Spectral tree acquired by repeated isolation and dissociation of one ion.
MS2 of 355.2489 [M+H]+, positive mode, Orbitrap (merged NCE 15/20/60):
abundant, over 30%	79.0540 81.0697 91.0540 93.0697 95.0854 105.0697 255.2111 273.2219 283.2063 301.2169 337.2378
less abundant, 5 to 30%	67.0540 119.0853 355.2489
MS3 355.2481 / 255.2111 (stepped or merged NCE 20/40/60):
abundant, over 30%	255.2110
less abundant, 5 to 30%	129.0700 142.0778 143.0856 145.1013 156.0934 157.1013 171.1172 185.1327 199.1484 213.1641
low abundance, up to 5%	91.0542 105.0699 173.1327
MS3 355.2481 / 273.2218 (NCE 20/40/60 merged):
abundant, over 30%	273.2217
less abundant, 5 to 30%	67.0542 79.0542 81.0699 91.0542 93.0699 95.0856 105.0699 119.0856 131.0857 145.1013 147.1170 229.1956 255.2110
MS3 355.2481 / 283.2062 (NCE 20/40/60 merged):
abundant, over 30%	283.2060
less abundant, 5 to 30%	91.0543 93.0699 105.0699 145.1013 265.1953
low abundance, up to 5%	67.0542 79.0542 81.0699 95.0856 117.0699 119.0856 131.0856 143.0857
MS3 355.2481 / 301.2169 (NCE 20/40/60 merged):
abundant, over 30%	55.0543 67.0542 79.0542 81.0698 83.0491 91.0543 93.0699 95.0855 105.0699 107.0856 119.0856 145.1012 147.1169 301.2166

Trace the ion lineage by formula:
C20H35O5+, minus CH8O5 gives C19H27+
C20H35O5+, minus CH6O4 gives C19H29O+
C20H35O5+, minus H8O4 gives C20H27O+
C20H35O5+, minus H6O3 gives C20H29O2+
- Which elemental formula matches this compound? C20H34O5
- What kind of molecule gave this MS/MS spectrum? Prenol lipids / Diterpenoids
- Translate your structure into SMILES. CC1CCC2(CO)C(C(=O)O)=CCCC2C1(C)CCC(CO)CCO
